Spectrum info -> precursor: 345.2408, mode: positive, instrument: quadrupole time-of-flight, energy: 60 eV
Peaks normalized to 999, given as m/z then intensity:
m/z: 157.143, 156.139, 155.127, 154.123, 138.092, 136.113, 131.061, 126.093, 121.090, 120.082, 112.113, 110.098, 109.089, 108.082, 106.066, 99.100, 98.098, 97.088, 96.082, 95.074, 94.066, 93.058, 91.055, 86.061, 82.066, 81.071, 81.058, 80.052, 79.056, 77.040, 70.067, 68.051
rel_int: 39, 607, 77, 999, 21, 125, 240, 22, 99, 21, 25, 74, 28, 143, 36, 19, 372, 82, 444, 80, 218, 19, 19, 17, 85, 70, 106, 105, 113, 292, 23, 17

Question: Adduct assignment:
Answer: [M+H]+
Question: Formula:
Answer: C18H28N6O
Question: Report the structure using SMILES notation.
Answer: CC(O)CN1CCC(CN(C)Cc2nnnn2-c2ccccc2)CC1
